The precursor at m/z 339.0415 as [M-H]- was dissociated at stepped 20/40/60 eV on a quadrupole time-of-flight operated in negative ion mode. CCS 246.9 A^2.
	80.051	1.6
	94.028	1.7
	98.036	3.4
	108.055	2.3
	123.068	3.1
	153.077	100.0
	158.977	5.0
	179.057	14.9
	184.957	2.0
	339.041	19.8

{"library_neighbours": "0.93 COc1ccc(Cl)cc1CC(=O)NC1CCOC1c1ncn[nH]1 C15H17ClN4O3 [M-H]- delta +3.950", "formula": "C14H14Cl2N4O2", "fragments": "179.057 C7H7N4O2-, 158.977 C7H5Cl2-, 153.077 C6H9N4O-, 123.068 C5H7N4-, 98.036 C3H4N3O-", "rdbe": "9", "smiles": "O=C(Cc1cc(Cl)ccc1Cl)NC1CCOC1c1ncn[nH]1"}
